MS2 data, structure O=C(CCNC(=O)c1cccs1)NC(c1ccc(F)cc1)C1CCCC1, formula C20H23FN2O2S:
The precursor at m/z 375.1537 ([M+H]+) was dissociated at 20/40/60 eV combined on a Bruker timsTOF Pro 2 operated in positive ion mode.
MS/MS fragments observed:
large [> 30 %]:
109.0452 [C7H6F+]
medium [5–30 %]:
182.0278 [C8H8NO2S+] 177.1081 [C12H14F+] 110.9903 [C5H3OS+] 199.0542 140.0172
small [≤ 5 %]:
135.0608 [C9H8F+] 83.0292 81.0699 [C6H9+]
Ion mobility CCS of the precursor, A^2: 196.4
